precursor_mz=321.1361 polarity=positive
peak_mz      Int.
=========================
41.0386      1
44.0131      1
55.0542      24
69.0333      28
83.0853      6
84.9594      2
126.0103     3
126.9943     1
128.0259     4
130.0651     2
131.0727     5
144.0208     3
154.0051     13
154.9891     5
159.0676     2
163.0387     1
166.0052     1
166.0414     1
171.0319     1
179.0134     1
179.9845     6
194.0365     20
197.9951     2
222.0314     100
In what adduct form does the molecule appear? [M+H]+
What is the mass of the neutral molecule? 320.1292
Candidate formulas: C17H21ClN2O2 (-1.0 ppm), C13H19F3N4S (+1.8 ppm), C11H16N10S (+2.5 ppm), C10H18ClFN8O (+3.8 ppm), C14H22ClFN2O3 (-4.6 ppm); 24 CHNOPSFCl formulas within 5 ppm
Formula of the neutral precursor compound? C17H21ClN2O2
SMILES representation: O=C(NC1CCCCC1)c1cc(NC(=O)C2CC2)ccc1Cl
Instrument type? Orbitrap ID-X
CE: 60% (normalized)
